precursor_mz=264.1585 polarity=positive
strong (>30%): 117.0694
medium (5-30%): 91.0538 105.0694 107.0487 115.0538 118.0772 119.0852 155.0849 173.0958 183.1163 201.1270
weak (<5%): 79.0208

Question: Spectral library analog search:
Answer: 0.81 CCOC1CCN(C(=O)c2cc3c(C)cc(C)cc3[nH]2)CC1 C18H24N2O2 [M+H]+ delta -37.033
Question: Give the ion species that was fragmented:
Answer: [M+NH4]+
Question: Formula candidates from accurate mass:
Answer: C9H19N4O2P (+0.5 ppm), C13H20F2S (-2.9 ppm), C15H18O3 (-3.7 ppm); 6 CHNOPSFCl formulas within 5 ppm
Question: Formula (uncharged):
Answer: C15H18O3
Question: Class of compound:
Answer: Phenylpropanoic acids
Question: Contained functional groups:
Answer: carboxylic acid; ketone; benzene ring
Question: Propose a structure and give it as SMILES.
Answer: OC(=O)C(C)c1ccc(CC2CCCC2=O)cc1
Question: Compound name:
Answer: Loxoprofen
Question: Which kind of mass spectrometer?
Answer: Orbitrap ID-X
Question: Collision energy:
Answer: NCE 60
